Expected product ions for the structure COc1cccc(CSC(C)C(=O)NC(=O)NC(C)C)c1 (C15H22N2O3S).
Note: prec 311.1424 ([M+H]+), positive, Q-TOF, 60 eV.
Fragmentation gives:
Ion at 65.039, int. 7 / Ion at 77.039, int. 28 / Ion at 78.047, int. 25 / Ion at 91.055, int. 100 / Ion at 106.042, int. 11 / Ion at 115.055, int. 3 / Ion at 121.066, int. 90 / Ion at 132.057, int. 2.
Ion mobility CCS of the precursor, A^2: 165.4
